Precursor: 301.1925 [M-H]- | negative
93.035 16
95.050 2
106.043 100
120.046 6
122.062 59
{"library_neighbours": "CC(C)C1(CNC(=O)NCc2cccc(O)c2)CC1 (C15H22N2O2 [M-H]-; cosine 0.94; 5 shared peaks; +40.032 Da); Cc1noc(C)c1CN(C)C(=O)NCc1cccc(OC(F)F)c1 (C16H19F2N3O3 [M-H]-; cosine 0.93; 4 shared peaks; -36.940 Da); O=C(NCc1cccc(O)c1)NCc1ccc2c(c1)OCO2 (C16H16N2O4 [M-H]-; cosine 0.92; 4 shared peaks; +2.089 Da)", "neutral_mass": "302.1994", "candidate_formulas": "C18H26N2O2 (+1.2 ppm), C15H27FN2O3 (-2.6 ppm), C16H31O3P (-4.3 ppm), C17H31ClO2 (-4.9 ppm), C13H26F4N2O (+5.5 ppm); 10 CHNOPSFCl formulas within 10 ppm", "formula": "C18H26N2O2", "smiles": "CC1(C)C2CCC1(C)C(NC(=O)NCc1cccc(O)c1)C2", "instrument": "Bruker timsTOF Pro 2", "collision_energy": "60 eV", "ccs": "175.9"}
